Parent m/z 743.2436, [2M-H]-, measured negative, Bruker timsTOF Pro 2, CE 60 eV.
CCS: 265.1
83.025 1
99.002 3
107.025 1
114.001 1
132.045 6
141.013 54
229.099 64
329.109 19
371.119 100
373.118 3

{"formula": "C18H20N4O3S", "smiles": "CC(=O)Nc1nc(C(=O)Nc2cc(C(=O)NCC3CC3)ccc2C)cs1"}
